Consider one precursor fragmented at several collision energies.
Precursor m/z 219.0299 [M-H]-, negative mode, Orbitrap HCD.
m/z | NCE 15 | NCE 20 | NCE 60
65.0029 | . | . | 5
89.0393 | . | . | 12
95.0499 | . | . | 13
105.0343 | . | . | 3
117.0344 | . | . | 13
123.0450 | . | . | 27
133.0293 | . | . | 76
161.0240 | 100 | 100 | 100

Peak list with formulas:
161.0240 C9H5O3-, 133.0293 C8H5O2-, 117.0344 C8H5O-
Top-ranked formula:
C11H8O5
Which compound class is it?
Coumarins and derivatives
Best-matching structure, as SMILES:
O=C(O)COc1ccc2ccc(=O)oc2c1
